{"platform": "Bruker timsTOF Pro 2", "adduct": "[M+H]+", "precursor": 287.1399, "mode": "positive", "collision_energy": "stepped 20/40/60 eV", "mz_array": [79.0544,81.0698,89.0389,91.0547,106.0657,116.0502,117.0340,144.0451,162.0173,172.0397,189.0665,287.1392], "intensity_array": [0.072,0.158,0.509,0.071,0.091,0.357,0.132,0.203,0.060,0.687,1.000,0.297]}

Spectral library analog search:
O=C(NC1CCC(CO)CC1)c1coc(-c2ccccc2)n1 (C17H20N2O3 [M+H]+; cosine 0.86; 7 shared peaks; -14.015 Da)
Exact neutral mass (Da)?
286.1317
Candidate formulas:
C16H18N2O3 (+3.1 ppm), C14H20F2N2S (+3.8 ppm), C13H22ClF3O (+5.2 ppm), C16H18F4 (-6.4 ppm), C16H21ClF2 (+9.2 ppm); 30 CHNOPSFCl formulas within 10 ppm
Which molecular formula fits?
C16H18N2O3
What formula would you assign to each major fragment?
189.0665 C10H9N2O2+; 172.0397 C10H6NO2+; 144.0451 C9H6NO+; 116.0502 C8H6N+; 81.0698 C6H9+
Structure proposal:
CC(CO)(NC(=O)c1ocnc1-c1ccccc1)C1CC1
